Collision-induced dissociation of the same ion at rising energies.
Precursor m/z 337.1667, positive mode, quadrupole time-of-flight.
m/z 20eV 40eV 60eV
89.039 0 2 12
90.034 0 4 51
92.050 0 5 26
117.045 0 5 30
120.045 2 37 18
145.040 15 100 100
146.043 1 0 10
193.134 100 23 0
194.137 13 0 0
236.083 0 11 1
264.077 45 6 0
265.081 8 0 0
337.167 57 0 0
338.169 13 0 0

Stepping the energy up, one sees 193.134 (C11H17N2O+) lose its lead to 145.040 (C8H5N2O+).
{"adduct": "[M+H]+", "formula": "C19H20N4O2", "smiles": "c1cc(NC(=O)c2n[nH]c3ccccc23)cc(C(=O)N(CC)CC)c1"}
